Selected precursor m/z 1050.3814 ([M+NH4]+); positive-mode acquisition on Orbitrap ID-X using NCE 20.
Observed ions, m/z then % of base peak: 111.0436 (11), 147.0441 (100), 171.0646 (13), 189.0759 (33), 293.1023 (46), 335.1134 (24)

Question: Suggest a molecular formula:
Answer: C49H60O24
Question: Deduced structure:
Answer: C1(C)OC(Oc2cc(O)c(C3OCC(O)C(O)C3OC3OC(C)C(O)C(O)C3O)c(O)c2C(=O)CCc2ccc(O)cc2)C(OC(=O)C=Cc2ccc(O)cc2)C(O)C1OC1OC(C)C(O)C(O)C1OC(C)=O
